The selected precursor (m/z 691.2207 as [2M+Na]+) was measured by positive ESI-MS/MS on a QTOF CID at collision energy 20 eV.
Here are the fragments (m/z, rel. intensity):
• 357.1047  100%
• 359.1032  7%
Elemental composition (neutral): C17H19FN2O2S
